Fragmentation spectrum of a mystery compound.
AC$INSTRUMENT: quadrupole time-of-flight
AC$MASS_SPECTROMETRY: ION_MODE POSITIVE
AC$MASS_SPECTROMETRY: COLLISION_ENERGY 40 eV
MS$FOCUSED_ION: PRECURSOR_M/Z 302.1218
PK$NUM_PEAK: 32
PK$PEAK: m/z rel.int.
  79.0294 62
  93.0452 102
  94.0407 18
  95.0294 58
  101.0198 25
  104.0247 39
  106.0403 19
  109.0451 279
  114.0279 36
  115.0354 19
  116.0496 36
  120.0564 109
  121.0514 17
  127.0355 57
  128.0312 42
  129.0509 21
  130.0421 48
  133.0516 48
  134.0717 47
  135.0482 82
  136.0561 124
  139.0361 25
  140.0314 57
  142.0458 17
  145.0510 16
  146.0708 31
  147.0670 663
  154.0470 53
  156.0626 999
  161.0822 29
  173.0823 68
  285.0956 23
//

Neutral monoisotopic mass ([M+H]+): 302.1218 - 1.0073 = 301.1145 Da
Within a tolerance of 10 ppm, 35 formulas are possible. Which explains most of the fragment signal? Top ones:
C12H14F3N5O -1.7 ppm, 100%
C15H13F2N5 +2.1 ppm, 99%
C14H17F2NO4 +6.5 ppm, 92%
C10H16FN7OS +8.0 ppm, 99%
C12H17F2N5S -9.1 ppm, 98%
Result: C15H13F2N5 (+2.1 ppm, RDBE 11). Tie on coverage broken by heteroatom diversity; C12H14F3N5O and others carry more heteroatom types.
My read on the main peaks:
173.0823 C9H9N4+, loss of C6H5F2N
156.0626 C8H8F2N+, loss of C7H6N4
147.0670 C7H7N4+, loss of C8H7F2N
140.0314 C7H4F2N+, loss of C8H10N4
136.0561 C8H7FN+, loss of C7H7FN4
120.0564 C6H6N3+, loss of C9H8F2N2
109.0451 C7H6F+, loss of C8H8FN5; fluorobenzyl
95.0294 C6H4F+, loss of C9H10FN5
79.0294 C4H3N2+, loss of C11H11F2N3
Q: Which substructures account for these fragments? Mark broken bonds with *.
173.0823 *CCN(CC*)c1nccnc1C#N
79.0294 *c1nccnc1*
Our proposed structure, N#Cc1nccnc1N1CCN(c2cc(F)ccc2F)CC1, matches the formula C15H13F2N5.
